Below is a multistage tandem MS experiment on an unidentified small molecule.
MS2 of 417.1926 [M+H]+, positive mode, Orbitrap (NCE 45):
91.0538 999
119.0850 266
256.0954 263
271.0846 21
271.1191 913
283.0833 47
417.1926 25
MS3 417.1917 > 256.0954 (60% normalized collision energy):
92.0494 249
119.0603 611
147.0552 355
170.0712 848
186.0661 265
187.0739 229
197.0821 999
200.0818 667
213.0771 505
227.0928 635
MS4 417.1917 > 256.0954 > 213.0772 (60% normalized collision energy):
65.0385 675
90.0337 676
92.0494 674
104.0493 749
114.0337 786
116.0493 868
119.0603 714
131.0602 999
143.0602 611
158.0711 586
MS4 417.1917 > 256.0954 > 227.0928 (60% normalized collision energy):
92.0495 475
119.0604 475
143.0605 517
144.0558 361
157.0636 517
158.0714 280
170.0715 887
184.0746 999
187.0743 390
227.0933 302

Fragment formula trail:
C24H25N4O3+ -(C11H13O)-> C13H12N4O2+ -(CHO)-> C12H11N4O+
formula: C24H24N4O3
smiles: CCC(C(=O)Nc1cc(-c2cn3nc(OC)ccc3n2)ccc1OC)c1ccccc1
